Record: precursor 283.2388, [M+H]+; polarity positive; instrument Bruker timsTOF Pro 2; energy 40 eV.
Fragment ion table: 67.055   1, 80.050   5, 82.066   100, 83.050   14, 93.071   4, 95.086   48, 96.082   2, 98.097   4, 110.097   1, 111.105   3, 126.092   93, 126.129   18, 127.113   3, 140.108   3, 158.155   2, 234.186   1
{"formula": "C16H30N2O2", "smiles": "COC1(C)CC(N(C)C(=O)CC2CCNCC2)C1(C)C"}
